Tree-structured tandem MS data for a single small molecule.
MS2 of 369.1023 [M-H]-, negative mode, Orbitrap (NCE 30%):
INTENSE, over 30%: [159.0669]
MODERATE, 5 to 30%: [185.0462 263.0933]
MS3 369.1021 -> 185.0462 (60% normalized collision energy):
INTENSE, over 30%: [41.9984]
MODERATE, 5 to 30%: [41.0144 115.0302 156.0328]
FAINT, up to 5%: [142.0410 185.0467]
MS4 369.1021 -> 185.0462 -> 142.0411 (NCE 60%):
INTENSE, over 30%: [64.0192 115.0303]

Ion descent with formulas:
C18H17N4O3S- -(C9H12O2S)-> C9H5N4O- -(CHNO)-> C8H4N3-
{"formula": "C18H18N4O3S", "smiles": "CC(C)S(=O)(=O)c1ccccc1C(=O)Nc1cccc(-c2ncn[nH]2)c1"}
